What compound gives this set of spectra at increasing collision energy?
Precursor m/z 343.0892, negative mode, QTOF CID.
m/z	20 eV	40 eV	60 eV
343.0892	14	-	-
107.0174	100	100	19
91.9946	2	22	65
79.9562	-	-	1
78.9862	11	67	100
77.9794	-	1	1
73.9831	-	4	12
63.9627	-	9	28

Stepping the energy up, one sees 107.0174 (C3H7O2S-) lose its lead to 78.9862 (CH3O2S-).
1. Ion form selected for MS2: [M-H]-
2. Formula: C15H21ClN2O3S
3. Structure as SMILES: CC(C(=O)NC1CCCN(c2ccccc2Cl)C1)S(C)(=O)=O
